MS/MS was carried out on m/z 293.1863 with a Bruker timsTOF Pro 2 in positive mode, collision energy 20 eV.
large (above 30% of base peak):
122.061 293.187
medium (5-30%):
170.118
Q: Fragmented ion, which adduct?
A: [M+H]+
Q: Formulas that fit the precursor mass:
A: C16H24N2O3 (+1.1 ppm), C10H25N6O2P (+4.7 ppm), C16H27ClF2 (+7.1 ppm), C14H21FN6 (-7.4 ppm), C14H23F3N2O (+9.5 ppm); 13 CHNOPSFCl formulas within 10 ppm
Q: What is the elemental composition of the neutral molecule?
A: C16H24N2O3
Q: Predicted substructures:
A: alcohol, methoxy, tertiary amine, pyridine, pyrrolidine
Q: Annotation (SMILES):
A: O1CCC(O)C(C2CCCN2Cc2ccc(OC)nc2)C1
